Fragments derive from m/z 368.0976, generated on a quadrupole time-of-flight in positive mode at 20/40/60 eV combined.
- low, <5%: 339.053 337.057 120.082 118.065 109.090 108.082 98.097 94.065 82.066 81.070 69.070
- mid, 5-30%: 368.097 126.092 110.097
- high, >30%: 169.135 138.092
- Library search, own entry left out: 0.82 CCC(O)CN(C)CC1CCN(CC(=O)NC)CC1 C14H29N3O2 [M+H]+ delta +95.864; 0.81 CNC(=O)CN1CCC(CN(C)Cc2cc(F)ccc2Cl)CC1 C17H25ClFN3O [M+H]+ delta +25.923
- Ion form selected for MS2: [M+H]+
- Best-fit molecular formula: C16H22BrN3O2
- Losses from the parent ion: CH5N (methylamine) to 337.057
- Structural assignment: C1(C(=O)NC)CCN(C(C)C(=O)Nc2cccc(Br)c2)CC1
- Library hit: 1-{1-[(3-bromophenyl)carbamoyl]ethyl}-N-methylpiperidine-4-carboxamide
